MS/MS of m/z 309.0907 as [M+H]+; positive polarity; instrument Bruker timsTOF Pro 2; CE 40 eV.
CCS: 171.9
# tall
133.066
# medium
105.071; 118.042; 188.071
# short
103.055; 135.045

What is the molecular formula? C14H16N2O4S. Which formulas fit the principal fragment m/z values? 188.071 C11H10NO2+. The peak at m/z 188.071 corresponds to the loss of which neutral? C3H7NO2S. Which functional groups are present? methoxy; sulfonamide; benzene ring. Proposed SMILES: COc1cccc(-c2cnc(CN3CCCS3(=O)=O)o2)c1.
